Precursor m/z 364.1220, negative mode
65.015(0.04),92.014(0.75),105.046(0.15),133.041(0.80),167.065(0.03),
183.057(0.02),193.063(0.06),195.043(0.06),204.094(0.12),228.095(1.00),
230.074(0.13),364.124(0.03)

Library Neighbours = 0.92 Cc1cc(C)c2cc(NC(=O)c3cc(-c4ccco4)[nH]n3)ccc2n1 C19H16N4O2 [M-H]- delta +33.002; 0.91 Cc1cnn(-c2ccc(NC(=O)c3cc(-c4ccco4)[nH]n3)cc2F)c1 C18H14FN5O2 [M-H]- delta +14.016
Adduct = [M-H]-
Candidate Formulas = C18H23NO5S (-1.1 ppm), C19H16FN5O2 (+1.3 ppm), C13H23N3O7S (+9.9 ppm); 89 CHNOPSFCl formulas within 10 ppm
Formula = C19H16FN5O2
Groups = amide; benzene ring; furan; pyrazole; aryl fluoride
Smiles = o1cccc1-c1cc(C(=O)Nc2ccc(-n3nc(C)cc3C)c(F)c2)n[nH]1
Name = N-[4-(3,5-dimethyl-1H-pyrazol-1-yl)-3-fluorophenyl]-5-(furan-2-yl)-1H-pyrazole-3-carboxamide
Instrument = Bruker timsTOF Pro 2
Collision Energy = 40 eV
Ccs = 197.0
